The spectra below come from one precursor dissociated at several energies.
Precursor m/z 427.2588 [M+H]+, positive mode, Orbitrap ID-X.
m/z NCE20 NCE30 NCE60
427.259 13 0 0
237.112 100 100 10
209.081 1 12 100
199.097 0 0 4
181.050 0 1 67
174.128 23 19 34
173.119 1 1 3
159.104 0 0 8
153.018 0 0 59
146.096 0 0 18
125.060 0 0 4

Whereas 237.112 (C13H17O4+) is the most intense fragment under gentle conditions, 209.081 (C11H13O4+) prevails under harsh ones.
Product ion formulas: 237.112 C13H17O4+; 209.081 C11H13O4+; 174.128 C12H16N+; 146.096 C10H12N+
What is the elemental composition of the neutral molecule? C25H34N2O4
Structure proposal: CCOc1cc(C(=O)NCCc2ccc3c(c2)CCCN3C)cc(OCC)c1OCC
